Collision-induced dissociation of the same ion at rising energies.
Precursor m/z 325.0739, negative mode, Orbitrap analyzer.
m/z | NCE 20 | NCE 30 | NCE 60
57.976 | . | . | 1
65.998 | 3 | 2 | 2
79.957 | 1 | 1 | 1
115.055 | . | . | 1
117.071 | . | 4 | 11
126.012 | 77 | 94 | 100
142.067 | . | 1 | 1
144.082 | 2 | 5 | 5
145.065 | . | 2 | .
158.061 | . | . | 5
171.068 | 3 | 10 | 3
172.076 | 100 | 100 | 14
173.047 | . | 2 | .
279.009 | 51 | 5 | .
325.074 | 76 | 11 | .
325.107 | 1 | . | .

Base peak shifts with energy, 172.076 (C11H10NO-) first, then 126.012 (C6H5ClN-) at the top of the ramp.
Adduct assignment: [M-H]-. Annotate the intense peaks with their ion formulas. 172.076 C11H10NO-; 126.012 C6H5ClN-. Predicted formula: C18H15ClN2O2. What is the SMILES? Cc1ccc(-c2cc(CC(=O)Nc3ccc(Cl)cc3)no2)cc1.
